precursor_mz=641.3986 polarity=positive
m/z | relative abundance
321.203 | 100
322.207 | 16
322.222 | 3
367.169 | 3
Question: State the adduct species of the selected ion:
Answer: [2M+H]+
Question: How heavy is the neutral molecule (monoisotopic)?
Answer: 320.1961
Question: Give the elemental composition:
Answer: C15H24N6O2
Question: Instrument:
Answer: Bruker timsTOF Pro 2
Question: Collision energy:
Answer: 40 eV
Question: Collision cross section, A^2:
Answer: 252.0
